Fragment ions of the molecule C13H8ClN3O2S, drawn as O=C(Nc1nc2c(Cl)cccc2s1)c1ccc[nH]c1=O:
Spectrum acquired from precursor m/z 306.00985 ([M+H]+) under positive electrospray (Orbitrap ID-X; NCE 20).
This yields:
Major (30-100%):
140.03413 184.99356 306.01010
Moderate (5-30%):
79.02110 81.03344
Minor (0-5%):
122.02393 246.01051
